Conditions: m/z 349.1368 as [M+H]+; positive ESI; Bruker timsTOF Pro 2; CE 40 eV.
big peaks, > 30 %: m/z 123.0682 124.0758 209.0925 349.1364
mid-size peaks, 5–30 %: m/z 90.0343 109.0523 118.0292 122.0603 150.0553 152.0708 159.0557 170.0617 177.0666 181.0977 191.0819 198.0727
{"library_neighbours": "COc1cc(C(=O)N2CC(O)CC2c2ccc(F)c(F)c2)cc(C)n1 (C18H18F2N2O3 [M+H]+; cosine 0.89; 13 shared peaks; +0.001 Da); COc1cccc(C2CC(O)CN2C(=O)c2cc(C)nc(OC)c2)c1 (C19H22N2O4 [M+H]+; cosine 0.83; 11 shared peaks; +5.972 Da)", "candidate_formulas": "C10H25FN4O4S2 (-1.7 ppm), C8H19F3N8O2S (-2.5 ppm), C18H18F2N2O3 (+2.8 ppm), C9H26ClN6O2PS (+8.9 ppm); 84 CHNOPSFCl formulas within 10 ppm", "formula": "C18H18F2N2O3", "precursor_ion": "C18H19F2N2O3+", "groups": "amide; alcohol; methoxy; benzene ring; pyridine; pyrrolidine; aryl fluoride", "smiles": "COc1cc(C(=O)N2CC(O)CC2c2cc(F)ccc2F)cc(C)n1"}
